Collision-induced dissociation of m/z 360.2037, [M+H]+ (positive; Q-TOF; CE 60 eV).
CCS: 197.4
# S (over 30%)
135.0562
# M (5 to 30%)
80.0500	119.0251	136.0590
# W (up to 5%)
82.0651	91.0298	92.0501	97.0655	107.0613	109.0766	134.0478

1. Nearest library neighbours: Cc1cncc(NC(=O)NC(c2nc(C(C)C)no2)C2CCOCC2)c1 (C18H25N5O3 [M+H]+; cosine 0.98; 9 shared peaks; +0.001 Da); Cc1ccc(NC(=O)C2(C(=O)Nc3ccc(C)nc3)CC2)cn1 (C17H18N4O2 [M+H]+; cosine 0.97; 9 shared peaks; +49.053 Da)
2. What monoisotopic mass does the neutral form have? 359.1957
3. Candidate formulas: C11H31ClN7O2P (-0.3 ppm), C18H25N5O3 (+1.9 ppm), C13H31F2N5S2 (-6.9 ppm); 39 CHNOPSFCl formulas within 10 ppm
4. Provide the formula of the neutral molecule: C18H25N5O3
5. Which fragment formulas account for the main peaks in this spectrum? 135.0562 C7H7N2O+, 119.0251 C6H3N2O+, 109.0766 C6H9N2+, 92.0501 C6H6N+, 80.0500 C5H6N+
6. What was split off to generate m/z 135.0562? C11H19N3O2
7. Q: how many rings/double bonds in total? 9
8. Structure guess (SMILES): Cc1ccc(NC(=O)NC(c2nc(C(C)C)no2)C2CCOCC2)cn1
9. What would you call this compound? 3-(6-methylpyridin-3-yl)-1-[(oxan-4-yl)[3-(propan-2-yl)-1,2,4-oxadiazol-5-yl]methyl]urea
